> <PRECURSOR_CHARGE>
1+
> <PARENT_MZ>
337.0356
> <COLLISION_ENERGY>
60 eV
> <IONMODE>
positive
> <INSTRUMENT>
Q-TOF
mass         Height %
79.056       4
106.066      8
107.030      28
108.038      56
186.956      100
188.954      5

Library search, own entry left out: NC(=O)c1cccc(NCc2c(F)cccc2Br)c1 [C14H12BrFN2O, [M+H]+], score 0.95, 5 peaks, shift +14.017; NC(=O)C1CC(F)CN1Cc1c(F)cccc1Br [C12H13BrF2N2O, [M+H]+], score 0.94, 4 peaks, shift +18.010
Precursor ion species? [M+H]+
What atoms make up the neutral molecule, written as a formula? C15H14BrFN2O
Which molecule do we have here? 2-{[(2-bromo-4-fluorophenyl)methyl]amino}-2-phenylacetamide
Proposed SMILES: NC(=O)C(NCc1ccc(F)cc1Br)c1ccccc1
